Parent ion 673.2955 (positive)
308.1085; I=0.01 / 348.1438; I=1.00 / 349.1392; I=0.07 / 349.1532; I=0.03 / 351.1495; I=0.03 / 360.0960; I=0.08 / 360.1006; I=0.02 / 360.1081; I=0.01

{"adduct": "[2M+Na]+", "formula": "C17H19N5O2", "instrument": "Bruker timsTOF Pro 2", "collision_energy": "20 eV", "ccs": "251.5"}
